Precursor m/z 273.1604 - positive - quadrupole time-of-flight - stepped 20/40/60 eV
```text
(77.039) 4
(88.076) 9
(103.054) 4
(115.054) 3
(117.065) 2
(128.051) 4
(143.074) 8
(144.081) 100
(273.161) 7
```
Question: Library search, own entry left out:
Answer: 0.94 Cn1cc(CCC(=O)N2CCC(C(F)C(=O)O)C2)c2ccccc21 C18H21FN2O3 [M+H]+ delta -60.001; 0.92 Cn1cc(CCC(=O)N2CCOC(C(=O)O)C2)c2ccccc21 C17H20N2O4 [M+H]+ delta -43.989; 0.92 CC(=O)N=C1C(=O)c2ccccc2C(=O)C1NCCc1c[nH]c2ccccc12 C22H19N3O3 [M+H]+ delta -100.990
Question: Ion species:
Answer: [M+H]+
Question: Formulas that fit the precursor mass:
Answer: C7H22FN6O2P (+2.0 ppm), C16H20N2O2 (+2.4 ppm), C9H17FN8O (+8.0 ppm); 13 CHNOPSFCl formulas within 10 ppm
Question: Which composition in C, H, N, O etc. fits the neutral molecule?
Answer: C16H20N2O2
Question: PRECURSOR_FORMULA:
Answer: C16H21N2O2+
Question: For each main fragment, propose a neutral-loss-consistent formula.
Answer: 144.081 C10H10N+, 143.074 C10H9N+, 128.051 C9H6N+, 88.076 C4H10NO+, 77.039 C6H5+
Question: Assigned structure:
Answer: Cn1cc(CCC(=O)N2CCOCC2)c2ccccc21
